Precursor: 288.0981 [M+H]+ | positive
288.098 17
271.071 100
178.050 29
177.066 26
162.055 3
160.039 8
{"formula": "C14H13N3O4", "rdbe": "10", "name": "4-(aminomethyl)-2-(2,6-dioxopiperidin-3-yl)isoindoline-1,3-dione", "smiles": "NCc1cccc2c1C(=O)N(C1CCC(=O)NC1=O)C2=O", "instrument": "Orbitrap ID-X", "collision_energy": "30% (normalized)"}
